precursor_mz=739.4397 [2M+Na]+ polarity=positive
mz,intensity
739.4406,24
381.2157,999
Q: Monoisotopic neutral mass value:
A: 358.2256
Q: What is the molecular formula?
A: C21H30N2O3
Q: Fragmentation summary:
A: 381.2157 C21H30N2NaO3+
Q: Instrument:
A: Bruker timsTOF Pro 2
Q: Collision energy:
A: stepped 20/40/60 eV
Q: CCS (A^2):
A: 272.3
